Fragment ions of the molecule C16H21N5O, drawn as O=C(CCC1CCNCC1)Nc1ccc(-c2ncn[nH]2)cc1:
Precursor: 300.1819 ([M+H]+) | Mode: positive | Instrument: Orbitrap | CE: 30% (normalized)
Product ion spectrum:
mass = [82.0650,95.0855,96.0807,97.0647,122.0964,140.1070,161.0822,300.1823]
intensity = [0.03,0.05,0.03,0.02,0.21,1.00,0.80,0.11]
